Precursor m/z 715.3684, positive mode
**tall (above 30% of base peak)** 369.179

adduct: [2M+Na]+
formula: C19H26N2O4
precursor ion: C38H52N4NaO8+
fragments: 369.179 C19H26N2NaO4+
instrument: Bruker timsTOF Pro 2
collision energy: 60 eV
ccs: 264.3
